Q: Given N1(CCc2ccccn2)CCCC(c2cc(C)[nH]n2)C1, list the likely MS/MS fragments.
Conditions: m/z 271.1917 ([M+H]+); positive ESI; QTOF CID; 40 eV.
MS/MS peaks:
m/z           Relative (%)
178.1345      100
149.1078      12
147.0920      5
135.0920      37
109.0765      12
97.0764       7
95.0605       11
82.0652       10
CCS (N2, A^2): 160.7
